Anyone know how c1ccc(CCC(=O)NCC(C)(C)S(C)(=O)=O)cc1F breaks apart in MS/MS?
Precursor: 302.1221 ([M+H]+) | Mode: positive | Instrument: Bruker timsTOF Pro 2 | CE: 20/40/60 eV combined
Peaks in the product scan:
>30%: 152.075	123.061	222.130	103.055
5-30%: 302.123	72.082	109.046	77.040
<5%: 151.056
Ion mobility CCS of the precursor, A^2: 162.3
